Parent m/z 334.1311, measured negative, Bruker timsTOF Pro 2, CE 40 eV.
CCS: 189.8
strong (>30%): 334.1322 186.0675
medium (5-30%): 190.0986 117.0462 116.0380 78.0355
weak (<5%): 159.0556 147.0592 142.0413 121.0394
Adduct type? [M-H]-
Give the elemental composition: C18H17N5O2
Can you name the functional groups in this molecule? amide, benzene ring, pyridine, piperazine, pyrazole
SMILES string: O=C(c1ccncc1)N1CCN(C(=O)c2ccc3[nH]ncc3c2)CC1
